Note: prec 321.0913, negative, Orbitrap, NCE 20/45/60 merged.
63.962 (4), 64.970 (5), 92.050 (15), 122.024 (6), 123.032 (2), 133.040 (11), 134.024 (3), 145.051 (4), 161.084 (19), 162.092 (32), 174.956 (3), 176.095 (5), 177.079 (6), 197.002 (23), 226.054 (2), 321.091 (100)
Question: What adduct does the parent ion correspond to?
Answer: [M-H]-
Question: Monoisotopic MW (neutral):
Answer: 322.0987
Question: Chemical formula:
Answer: C15H18N2O4S
Question: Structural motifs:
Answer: amide, sulfonamide, benzene ring, furan
Question: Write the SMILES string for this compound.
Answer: CCCC(=O)Nc1ccc(S(=O)(=O)NCc2ccco2)cc1
